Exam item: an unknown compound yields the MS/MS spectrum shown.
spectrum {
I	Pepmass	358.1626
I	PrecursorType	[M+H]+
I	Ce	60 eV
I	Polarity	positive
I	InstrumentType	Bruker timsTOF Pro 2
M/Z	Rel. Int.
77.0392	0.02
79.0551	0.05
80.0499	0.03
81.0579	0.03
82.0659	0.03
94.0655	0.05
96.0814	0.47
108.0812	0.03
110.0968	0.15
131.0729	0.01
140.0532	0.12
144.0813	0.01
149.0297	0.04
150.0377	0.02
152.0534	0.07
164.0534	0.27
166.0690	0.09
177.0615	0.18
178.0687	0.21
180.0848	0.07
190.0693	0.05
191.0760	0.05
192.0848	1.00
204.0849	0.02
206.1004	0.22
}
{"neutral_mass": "357.1545", "precursor_ion": "C16H28N3O2S2+", "fragments": "206.1004 C12H16NS+, 192.0848 C11H14NS+, 178.0687 C10H12NS+, 164.0534 C9H10NS+, 96.0814 C6H10N+", "formula": "C16H27N3O2S2", "smiles": "CN(C)S(=O)(=O)CCN1CCC(c2nc3c(s2)CCCC3)CC1"}
